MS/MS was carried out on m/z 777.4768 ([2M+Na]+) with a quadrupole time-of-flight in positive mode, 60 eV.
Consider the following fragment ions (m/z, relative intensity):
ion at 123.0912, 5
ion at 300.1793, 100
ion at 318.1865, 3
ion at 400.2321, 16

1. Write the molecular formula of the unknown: C19H31N5O3
2. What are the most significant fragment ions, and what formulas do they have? 400.2321 C19H31N5NaO3+, 300.1793 C14H23N5NaO+, 123.0912 C7H11N2+
3. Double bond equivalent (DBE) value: 7
4. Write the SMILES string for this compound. CN(C)c1ncccc1CNC(=O)N1CCCC(NC(=O)OC(C)(C)C)C1
5. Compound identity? tert-butyl N-[1-({[2-(dimethylamino)pyridin-3-yl]methyl}carbamoyl)piperidin-3-yl]carbamate
